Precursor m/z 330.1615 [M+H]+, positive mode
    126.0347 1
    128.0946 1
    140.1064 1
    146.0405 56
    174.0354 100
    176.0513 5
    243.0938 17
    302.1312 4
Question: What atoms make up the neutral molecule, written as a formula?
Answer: C18H20FN3O2
Question: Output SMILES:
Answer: O=C(c1cnc2ccc(F)cc2c1)N1CCC(N2CCOCC2)C1
Question: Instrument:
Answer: Bruker timsTOF Pro 2
Question: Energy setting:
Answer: 40 eV
Question: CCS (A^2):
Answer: 178.3
